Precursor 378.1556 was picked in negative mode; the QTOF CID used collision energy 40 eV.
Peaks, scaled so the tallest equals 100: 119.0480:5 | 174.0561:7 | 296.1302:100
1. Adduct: [M+HCOO]-
2. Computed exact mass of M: 333.1576
3. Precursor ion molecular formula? C19H24NO7-
4. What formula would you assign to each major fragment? 296.1302 C18H18NO3-, 174.0561 C10H8NO2-
5. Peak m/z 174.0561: C10H8NO2-
6. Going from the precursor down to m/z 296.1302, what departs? CH6O4
7. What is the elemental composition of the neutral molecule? C18H23NO5
8. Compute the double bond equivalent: 8
9. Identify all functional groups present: amide, alcohol, benzene ring, morpholine
10. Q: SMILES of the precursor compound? CC1(c2ccccc2)CN(C(=O)C2=CC(O)C(O)C(O)C2)CCO1
11. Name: (1R,2S,3R)-5-(2-methyl-2-phenylmorpholine-4-carbonyl)cyclohex-4-ene-1,2,3-triol
